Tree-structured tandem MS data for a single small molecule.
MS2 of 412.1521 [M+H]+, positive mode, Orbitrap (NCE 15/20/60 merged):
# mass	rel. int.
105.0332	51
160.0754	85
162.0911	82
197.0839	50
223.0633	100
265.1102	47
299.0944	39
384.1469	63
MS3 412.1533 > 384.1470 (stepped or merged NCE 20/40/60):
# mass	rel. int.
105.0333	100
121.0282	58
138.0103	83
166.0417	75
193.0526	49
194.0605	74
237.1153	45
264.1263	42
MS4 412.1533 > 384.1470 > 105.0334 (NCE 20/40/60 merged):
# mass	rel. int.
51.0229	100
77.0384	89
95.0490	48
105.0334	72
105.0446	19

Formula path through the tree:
C21H23ClN5O2+ -(N2)-> C21H23ClN3O2+
- Deduce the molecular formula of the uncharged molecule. C21H22ClN5O2
- SMILES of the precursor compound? c1cc(Cl)cc(N2CCN(C(=O)C(CC)n3nnc4ccccc4c3=O)CC2)c1
